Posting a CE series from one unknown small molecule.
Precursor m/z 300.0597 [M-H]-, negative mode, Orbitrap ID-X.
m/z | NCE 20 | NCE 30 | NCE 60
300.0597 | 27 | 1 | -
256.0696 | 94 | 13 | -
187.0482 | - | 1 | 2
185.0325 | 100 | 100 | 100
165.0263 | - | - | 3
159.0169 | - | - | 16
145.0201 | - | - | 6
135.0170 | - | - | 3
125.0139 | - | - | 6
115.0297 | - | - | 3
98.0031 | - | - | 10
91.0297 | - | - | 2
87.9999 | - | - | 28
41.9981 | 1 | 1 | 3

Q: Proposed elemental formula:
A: C12H10F3N3O3
Q: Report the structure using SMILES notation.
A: CC(NC(=O)c1ccn2cc(C(F)(F)F)nc2c1)C(=O)O
